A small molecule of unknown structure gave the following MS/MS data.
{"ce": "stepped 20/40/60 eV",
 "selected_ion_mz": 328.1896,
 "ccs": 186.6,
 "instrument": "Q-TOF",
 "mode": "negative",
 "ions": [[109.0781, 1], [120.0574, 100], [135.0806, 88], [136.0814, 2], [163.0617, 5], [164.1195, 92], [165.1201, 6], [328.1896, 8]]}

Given [M-H]-, one obtains M = 328.1896 + 1.0073 = 329.1969 Da.
Of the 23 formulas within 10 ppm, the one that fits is C16H23N7O (+1.4 ppm, RDBE 9).
Annotated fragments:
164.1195 C9H14N3-, loss of C7H8N4O
163.0617 C7H7N4O-, loss of C9H15N3
120.0574 C6H6N3-, loss of C10H16N4O
All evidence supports C16H23N7O with the connectivity c1nc(N(CC)CC)ccc1NC(=O)NCc1nncn1C1CC1.
